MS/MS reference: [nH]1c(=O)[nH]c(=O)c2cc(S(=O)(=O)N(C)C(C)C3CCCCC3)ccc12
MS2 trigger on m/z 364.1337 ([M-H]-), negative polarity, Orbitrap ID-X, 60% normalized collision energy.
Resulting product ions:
High [30-100%]	160.027 [C8H4N2O2-]
Mid [5-30%]	121.017 / 136.028 / 163.015 / 176.022
Low [0-5%]	41.998 [CNO-]
